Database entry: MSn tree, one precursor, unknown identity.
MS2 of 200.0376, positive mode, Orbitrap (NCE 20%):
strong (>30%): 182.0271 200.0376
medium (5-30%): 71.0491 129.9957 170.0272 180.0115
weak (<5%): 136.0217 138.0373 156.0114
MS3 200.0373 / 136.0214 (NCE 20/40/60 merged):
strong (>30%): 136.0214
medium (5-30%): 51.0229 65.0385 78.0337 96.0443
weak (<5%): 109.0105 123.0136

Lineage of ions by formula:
C8H10NO3S+, minus CH4O3 gives C7H6NS+
Q: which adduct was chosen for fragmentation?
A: [M+H]+
Q: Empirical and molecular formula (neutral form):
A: C8H9NO3S
Q: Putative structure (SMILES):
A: O=C(O)c1cnc(C2CCCO2)s1
